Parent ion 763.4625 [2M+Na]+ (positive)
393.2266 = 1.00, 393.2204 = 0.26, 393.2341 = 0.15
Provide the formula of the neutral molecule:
C21H30N4O2
Assigned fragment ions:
393.2266 C21H30N4NaO2+
Instrument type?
Bruker timsTOF Pro 2
Energy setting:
40 eV
Collision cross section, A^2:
277.7
